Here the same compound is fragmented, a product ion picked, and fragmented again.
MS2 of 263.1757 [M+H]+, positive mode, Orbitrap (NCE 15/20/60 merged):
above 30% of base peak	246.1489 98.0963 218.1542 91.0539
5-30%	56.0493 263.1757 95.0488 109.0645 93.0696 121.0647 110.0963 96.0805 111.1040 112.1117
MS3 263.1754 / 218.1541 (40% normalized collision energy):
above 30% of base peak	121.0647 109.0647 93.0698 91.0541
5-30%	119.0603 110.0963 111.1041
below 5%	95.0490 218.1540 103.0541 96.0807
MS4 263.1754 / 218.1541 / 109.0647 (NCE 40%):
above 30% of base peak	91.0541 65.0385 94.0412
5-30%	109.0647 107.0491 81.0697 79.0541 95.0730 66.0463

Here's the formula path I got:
C15H23N2O2+, minus CH3NO gives C14H20NO+, minus C7H11N gives C7H9O+
1. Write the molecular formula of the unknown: C15H22N2O2
2. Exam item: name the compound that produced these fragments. {3-[2-(4-methylpiperidin-1-yl)-2-oxoethoxy]benzyl}amine
3. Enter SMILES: CC1CCN(C(=O)COc2cccc(CN)c2)CC1
